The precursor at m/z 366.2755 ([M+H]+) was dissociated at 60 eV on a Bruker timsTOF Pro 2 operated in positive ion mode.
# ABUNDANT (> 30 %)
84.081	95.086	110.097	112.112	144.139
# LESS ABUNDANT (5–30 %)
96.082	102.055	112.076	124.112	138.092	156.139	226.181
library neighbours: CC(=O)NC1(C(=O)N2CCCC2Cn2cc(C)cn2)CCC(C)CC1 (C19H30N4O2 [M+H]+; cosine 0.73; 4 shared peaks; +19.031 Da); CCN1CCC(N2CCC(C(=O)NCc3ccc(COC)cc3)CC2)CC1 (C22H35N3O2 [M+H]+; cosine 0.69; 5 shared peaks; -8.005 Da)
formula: C20H35N3O3
precursor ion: C20H36N3O3+
fragments: 226.181 C13H24NO2+, 156.139 C9H18NO+, 144.139 C8H18NO+, 138.092 C8H12NO+, 112.112 C7H14N+, 110.097 C7H12N+, 95.086 C7H11+, 84.081 C5H10N+
rdbe: 5
smiles: C1CC(COC)CCN(C(=O)C2CCCN(C(=O)NC3CCCC3)C2)C1
